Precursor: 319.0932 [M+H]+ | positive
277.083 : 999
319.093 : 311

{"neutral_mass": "318.0850", "formula": "C13H16F2N2O3S", "fragments": "277.083 C11H15F2N2O2S+", "neutral_losses": "C2H2O (ketene) to 277.083", "groups": "amide, sulfonamide, benzene ring, aryl fluoride", "smiles": "N1(C(C)=O)CCCN(S(=O)(=O)c2cc(F)cc(F)c2)CC1", "instrument": "Bruker timsTOF Pro 2", "collision_energy": "20 eV", "ccs": "164.4"}
